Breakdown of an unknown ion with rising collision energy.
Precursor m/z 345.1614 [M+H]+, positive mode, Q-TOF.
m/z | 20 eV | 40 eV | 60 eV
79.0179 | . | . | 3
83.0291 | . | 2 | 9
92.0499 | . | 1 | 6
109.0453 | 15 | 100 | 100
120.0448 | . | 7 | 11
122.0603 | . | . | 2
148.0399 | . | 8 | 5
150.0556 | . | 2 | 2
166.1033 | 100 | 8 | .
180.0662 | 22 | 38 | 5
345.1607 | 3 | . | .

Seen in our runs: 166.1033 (C10H13FN+) tops the low-energy scan, 109.0453 (C7H6F+) tops the high-energy scan.
Q: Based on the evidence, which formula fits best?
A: C19H21FN2O3
Q: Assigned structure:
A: c1(C(=O)OC)c(C)[nH]c(C(=O)N(Cc2ccccc2F)C2CC2)c1C
